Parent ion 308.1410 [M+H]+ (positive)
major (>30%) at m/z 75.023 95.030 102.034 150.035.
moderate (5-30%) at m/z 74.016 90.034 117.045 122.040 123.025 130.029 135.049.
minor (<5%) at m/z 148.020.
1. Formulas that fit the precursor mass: C15H18FN3O3 (+1.6 ppm), C11H22F4NO2P (+4.2 ppm), C9H20F3N3O5 (-5.8 ppm); 31 CHNOPSFCl formulas within 10 ppm
2. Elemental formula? C15H18FN3O3
3. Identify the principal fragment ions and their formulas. 150.035 C8H5FNO+, 123.025 C7H4FO+, 102.034 C7H4N+, 95.030 C6H4F+, 75.023 C6H3+
4. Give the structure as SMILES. COC(=O)c1c(F)cccc1NCc1nnc(C(C)(C)C)o1
5. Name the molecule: methyl 2-{[(5-tert-butyl-1,3,4-oxadiazol-2-yl)methyl]amino}-6-fluorobenzoate
6. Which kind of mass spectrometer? Bruker timsTOF Pro 2
7. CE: 60 eV
8. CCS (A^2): 171.4
